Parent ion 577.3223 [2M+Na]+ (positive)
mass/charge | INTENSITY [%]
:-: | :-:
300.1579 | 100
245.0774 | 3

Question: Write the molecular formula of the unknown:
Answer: C16H23NO3
Question: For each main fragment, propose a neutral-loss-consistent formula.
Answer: 300.1579 C16H23NNaO3+
Question: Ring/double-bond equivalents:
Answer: 6
Question: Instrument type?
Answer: Bruker timsTOF Pro 2
Question: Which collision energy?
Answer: 20 eV
Question: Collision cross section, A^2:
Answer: 227.7
